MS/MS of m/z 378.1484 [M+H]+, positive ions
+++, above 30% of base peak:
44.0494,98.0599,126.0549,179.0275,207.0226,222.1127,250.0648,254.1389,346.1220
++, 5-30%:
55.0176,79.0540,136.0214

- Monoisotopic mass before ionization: 377.1409
- Possible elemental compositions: C18H23N3O4S (+0.5 ppm), C14H26ClF2NO6 (-1.5 ppm), C13H26F3N3O2S2 (-1.9 ppm), C13H18F3N7O3 (-3.2 ppm); 51 CHNOPSFCl formulas within 5 ppm
- What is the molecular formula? C18H23N3O4S
- Assign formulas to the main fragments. 250.0648 C11H12N3O2S+; 207.0226 C9H7N2O2S+; 179.0275 C8H7N2OS+; 126.0549 C6H8NO2+; 44.0494 C2H6N+
- To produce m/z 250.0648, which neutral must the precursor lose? C7H12O2
- functional_groups: amide; methoxy; morpholine; thiophene
- Structural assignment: COC1CCC2OCCN(C(=O)CCc3nc(-c4cccs4)no3)C2C1
- Which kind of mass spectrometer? Orbitrap ID-X
- CE: stepped or merged NCE 20/30/60
